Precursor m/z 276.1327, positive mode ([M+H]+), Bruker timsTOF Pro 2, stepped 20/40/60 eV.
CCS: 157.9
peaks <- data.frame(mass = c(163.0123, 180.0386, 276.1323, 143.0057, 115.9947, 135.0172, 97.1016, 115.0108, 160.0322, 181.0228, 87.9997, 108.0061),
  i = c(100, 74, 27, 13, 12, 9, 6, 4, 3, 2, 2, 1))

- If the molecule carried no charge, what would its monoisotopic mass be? 275.1245
- Possible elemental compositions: C9H17F4N3O2 (-1.0 ppm), C12H16F3N3O (+3.2 ppm), C12H19F2N3S (-4.9 ppm), C10H21N5S2 (+5.8 ppm), C7H19F2N5O2S (+9.7 ppm); 17 CHNOPSFCl formulas within 10 ppm
- Top-ranked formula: C12H16F3N3O
- Assign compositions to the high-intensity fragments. 180.0386 C5H5F3N3O+; 163.0123 C5H2F3N2O+; 143.0057 C5HF2N2O+; 135.0172 C4H2F3N2+; 97.1016 C7H13+
- What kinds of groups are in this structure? amide; imidazole; trifluoromethyl
- Common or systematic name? N-(3,3-dimethylcyclopentyl)-5-(trifluoromethyl)-1H-imidazole-4-carboxamide
- Predicted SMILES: CC1(C)CCC(NC(=O)c2nc[nH]c2C(F)(F)F)C1
